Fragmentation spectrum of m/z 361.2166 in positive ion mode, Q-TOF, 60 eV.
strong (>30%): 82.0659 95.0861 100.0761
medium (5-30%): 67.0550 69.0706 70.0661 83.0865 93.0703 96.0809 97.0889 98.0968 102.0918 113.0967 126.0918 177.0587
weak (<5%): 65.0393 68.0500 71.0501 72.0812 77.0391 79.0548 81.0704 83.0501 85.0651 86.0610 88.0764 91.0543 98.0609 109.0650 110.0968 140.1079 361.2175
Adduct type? [M+H]+. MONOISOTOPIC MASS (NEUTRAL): 360.2083. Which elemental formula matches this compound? C17H32N2O4S. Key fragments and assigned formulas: 100.0761 C5H10NO+; 95.0861 C7H11+; 82.0659 C5H8N+. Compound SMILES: O=S(=O)(CCC1CCOCC1)N1CCCC(CN2CCOCC2)C1. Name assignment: 4-{[(3R)-1-[2-(oxan-4-yl)ethanesulfonyl]piperidin-3-yl]methyl}morpholine.
